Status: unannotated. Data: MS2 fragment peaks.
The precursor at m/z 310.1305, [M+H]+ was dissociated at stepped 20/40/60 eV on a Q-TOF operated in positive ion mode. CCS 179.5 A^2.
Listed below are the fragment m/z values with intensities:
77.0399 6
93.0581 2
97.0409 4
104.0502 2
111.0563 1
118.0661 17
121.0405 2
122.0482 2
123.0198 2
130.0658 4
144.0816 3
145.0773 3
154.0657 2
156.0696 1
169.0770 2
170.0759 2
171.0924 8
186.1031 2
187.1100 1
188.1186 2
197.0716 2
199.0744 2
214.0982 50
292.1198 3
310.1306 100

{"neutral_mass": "309.1226", "precursor_ion": "C16H16N5O2+", "fragments": "214.0982 C12H12N3O+, 171.0924 C11H11N2+, 77.0399 C6H5+", "diagnostic_ions": "77.0399 = phenyl", "formula": "C16H15N5O2", "rdbe": "12", "groups": "amide; benzene ring; pyrazole", "smiles": "Cc1nn(-c2ccccc2)c(C)c1NC(=O)c1ccc(=O)[nH]n1"}
